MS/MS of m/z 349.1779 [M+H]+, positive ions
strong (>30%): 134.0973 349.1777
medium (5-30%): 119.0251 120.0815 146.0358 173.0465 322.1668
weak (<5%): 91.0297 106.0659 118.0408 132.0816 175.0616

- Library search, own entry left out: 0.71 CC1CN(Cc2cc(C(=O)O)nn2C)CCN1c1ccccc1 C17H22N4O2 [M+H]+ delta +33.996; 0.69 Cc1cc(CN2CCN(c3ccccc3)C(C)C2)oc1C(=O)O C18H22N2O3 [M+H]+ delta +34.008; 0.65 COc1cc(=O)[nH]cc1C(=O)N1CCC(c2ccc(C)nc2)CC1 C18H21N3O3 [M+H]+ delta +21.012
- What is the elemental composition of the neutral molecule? C19H20N6O
- Structural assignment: c1cc(-n2cncn2)ncc1C(=O)N1CCC(c2ccc(C)nc2)CC1
- Name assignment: 2-methyl-5-{1-[6-(1H-1,2,4-triazol-1-yl)pyridine-3-carbonyl]piperidin-4-yl}pyridine
- Instrument: Bruker timsTOF Pro 2
- CE: stepped 20/40/60 eV
- CCS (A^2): 197.7
